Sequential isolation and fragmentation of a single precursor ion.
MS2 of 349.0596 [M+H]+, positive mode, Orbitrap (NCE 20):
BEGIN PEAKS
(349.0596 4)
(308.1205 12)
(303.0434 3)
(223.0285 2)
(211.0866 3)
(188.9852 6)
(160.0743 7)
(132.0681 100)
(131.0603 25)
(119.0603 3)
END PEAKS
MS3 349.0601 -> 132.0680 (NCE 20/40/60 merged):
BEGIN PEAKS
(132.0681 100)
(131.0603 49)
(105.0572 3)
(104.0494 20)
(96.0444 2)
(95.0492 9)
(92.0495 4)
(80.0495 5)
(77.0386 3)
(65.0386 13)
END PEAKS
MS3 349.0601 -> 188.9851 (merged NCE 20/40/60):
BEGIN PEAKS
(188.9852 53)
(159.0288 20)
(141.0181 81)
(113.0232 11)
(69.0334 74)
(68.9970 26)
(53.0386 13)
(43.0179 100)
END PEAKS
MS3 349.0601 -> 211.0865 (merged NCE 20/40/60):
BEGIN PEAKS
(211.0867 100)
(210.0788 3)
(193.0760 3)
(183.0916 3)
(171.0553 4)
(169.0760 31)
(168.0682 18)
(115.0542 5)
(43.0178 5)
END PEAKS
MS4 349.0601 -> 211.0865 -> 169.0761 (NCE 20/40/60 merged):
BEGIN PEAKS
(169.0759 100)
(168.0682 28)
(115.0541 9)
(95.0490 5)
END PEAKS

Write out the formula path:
C14H13N4O5S+ -(C8H8N4)-> C6H5O5S+
- Predicted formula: C14H12N4O5S
- Inferred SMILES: c1cccc(NS(=O)(=O)c2cc(C(=O)O)oc2C)c1-n1ccnn1
